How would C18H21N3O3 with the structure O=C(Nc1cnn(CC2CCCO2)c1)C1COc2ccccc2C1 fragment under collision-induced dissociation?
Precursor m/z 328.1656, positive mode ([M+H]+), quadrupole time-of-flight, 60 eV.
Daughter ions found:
77.0392 193 C6H5+
79.0548 205 C6H7+
84.0563 76 C3H6N3+
96.0562 92 C4H6N3+
103.0546 197 C8H7+
105.0703 999 C8H9+
107.0498 88 C7H7O+
133.0653 281 C9H9O+
Ion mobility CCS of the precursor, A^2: 183.7
